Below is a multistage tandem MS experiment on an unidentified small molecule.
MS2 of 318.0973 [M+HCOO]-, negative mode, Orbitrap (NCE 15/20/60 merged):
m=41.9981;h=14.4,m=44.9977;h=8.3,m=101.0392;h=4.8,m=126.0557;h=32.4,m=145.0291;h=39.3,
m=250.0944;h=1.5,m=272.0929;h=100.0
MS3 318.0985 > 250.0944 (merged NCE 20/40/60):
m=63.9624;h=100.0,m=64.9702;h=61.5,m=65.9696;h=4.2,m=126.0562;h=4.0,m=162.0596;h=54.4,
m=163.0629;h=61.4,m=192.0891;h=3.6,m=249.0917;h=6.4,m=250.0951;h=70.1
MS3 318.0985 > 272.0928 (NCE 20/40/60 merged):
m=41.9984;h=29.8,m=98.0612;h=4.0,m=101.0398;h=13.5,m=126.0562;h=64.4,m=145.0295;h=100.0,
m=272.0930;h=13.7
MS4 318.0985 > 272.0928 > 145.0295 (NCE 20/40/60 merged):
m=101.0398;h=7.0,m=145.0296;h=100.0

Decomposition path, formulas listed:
C16H16NO6- -(CH2O2)-> C15H14NO4- -(C6H9NO2)-> C9H5O2-
Formula	C15H15NO4
Smiles	O=C(NCC1(O)CCC1)c1cc(=O)c2ccccc2o1
